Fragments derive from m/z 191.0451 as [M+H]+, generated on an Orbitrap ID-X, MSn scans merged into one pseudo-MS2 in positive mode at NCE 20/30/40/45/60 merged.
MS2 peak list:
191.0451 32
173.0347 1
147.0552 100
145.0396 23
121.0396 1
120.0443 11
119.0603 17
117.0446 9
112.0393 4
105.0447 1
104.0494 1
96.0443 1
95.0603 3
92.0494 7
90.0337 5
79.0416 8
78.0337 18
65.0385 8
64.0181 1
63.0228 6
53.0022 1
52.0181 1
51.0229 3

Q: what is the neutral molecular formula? C9H6N2O3. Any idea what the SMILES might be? O=C(O)c1c[nH]c2ccncc2c1=O. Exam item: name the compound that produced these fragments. 4-HYDROXY-1,6-NAPHTHYRIDINE-3-CARBOXYLIC ACID.
